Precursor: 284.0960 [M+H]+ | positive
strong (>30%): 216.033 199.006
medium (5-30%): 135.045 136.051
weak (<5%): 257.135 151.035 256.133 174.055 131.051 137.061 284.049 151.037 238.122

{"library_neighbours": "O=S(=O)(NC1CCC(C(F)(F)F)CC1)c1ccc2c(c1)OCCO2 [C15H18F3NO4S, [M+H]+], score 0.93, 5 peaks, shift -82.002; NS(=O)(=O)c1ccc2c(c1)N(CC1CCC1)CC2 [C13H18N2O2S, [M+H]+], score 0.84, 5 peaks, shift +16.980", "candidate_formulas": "C11H11F2N5O2 (+2.3 ppm), C15H19Cl2N (-2.6 ppm), C13H17NO4S (+3.2 ppm), C10H16ClF2N3O2 (-4.2 ppm); 25 CHNOPSFCl formulas within 10 ppm", "formula": "C13H17NO4S", "smiles": "O=S(=O)(NC1CCCC1)c1ccc2c(c1)OCCO2", "name": "N-cyclopentyl-2,3-dihydro-1,4-benzodioxine-6-sulfonamide", "instrument": "Bruker timsTOF Pro 2", "collision_energy": "20 eV", "ccs": "162.1"}
